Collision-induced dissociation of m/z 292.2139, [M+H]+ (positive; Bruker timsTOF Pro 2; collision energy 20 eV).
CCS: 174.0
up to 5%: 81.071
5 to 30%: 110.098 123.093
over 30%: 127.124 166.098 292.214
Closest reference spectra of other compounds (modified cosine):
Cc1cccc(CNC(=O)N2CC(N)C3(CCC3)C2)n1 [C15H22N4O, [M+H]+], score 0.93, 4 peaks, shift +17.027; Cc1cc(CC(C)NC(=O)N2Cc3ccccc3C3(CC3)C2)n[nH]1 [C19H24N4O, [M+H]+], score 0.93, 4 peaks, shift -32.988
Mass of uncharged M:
291.2059
Neutral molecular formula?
C15H25N5O
Q: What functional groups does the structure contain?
primary amine, urea, pyrrolidine, pyrazole
Suggested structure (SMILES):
Cc1cc(CCNC(=O)N2CC(N)C3(CCC3)C2)nn1C
